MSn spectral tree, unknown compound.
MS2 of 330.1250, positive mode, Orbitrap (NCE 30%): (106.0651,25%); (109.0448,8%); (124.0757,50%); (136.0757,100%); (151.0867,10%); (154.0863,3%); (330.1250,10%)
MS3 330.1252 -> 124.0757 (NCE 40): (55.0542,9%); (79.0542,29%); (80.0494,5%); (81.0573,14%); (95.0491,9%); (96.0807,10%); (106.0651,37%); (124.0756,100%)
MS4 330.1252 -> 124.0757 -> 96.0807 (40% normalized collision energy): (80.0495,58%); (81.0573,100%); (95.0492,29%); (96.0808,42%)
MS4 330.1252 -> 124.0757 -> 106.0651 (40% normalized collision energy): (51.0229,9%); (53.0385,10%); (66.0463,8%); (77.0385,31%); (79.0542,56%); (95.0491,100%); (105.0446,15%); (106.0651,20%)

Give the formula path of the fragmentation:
C17H17FN3O3+ -(C10H7FN2O2)-> C7H10NO+ -(CO)-> C6H10N+
C17H17FN3O3+ -(C10H7FN2O2)-> C7H10NO+ -(H2O)-> C7H8N+
1. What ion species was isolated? [M+H]+
2. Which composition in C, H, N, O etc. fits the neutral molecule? C17H16FN3O3
3. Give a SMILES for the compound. COc1ccc(C)nc1Cn1c(Cc2ccc(F)cc2)noc1=O
